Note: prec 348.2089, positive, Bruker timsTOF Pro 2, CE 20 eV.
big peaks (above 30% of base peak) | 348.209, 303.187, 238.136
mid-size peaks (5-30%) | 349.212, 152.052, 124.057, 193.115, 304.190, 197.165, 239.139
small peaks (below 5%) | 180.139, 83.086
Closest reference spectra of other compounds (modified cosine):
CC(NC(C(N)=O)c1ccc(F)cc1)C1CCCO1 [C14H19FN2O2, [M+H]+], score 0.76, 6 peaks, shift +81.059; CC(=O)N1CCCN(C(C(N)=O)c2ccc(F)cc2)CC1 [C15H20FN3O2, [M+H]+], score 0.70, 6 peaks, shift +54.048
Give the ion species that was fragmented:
[M+H]+
Suggest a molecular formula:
C19H26FN3O2
Assign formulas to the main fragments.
303.187 C18H24FN2O+; 238.136 C12H17FN3O+; 193.115 C11H14FN2+; 152.052 C8H7FNO+; 124.057 C7H7FN+
Substructure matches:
amide, secondary amine, benzene ring, pyrrolidine, aryl fluoride
SMILES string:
N1(C(=O)C2CCCCC2)CCC(NC(C(N)=O)c2ccc(F)cc2)C1
Identified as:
2-[(1-cyclohexanecarbonylpyrrolidin-3-yl)amino]-2-(4-fluorophenyl)acetamide
